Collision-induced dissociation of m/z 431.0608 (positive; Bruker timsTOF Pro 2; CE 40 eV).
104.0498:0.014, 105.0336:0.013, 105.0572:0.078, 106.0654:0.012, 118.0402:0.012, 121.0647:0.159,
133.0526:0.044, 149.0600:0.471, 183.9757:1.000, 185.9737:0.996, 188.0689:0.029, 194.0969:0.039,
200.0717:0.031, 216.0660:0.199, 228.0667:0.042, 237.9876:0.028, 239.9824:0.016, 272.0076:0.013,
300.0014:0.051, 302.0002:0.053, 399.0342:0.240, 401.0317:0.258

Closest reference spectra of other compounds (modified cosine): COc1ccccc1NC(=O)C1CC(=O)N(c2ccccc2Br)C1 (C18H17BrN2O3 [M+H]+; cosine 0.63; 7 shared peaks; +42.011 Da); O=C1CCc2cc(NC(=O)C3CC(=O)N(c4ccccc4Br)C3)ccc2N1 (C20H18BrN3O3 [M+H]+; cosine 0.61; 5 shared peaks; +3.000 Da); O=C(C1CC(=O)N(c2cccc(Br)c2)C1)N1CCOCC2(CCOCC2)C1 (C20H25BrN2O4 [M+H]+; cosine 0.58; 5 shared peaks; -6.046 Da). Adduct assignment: [M+H]+. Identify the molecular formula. C20H19BrN2O4. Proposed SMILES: COC(=O)c1ccc(CNC(=O)C2CC(=O)N(c3ccc(Br)cc3)C2)cc1.
